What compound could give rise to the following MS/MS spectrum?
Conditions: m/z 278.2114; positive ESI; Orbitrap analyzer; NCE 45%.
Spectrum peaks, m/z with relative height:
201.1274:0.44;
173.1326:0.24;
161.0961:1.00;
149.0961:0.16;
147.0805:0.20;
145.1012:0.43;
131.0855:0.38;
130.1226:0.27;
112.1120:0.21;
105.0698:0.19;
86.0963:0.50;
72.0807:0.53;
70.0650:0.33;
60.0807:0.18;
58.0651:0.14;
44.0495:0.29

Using [M+H]+, the arithmetic 278.2114 - 1.0073 gives 277.2041 Da for M.
We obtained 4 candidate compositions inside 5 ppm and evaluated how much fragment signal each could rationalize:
C17H27NO2 -0.2 ppm, 92%
C10H27N7S -2.7 ppm, 40%
C12H28ClN5 +2.9 ppm, 48%
C14H28FNO3 -4.3 ppm, 45%
C17H27NO2 explains m/z 130.1226 as C7H16NO+, a fragment for which C12H28ClN5 has no subformula.
Best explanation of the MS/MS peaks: C17H27NO2 (-0.2 ppm, RDBE 5).
Fragment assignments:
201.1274 C14H17O+, loss of C3H11NO
161.0961 C11H13O+, loss of C6H15NO
145.1012 C11H13+, loss of C6H15NO2
131.0855 C10H11+, loss of C7H17NO2
86.0963 C5H12N+, loss of C12H16O2
72.0807 C4H10N+, loss of C13H18O2
70.0650 C4H8N+, loss of C13H20O2
Fragment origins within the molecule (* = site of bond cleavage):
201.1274 *C(C)C(*)COc1ccc(C)c2c1CCC2
161.0961 *COc1ccc(C)c2c1CCC2
131.0855 *c1ccc(C)c2c1CCC2
86.0963 *C(C)NC(C)C
Chemical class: Benzenoids / Indanes
The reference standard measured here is Zenidolol, C17H27NO2, Cc1ccc(OCC(O)C(C)NC(C)C)c2c1CCC2.
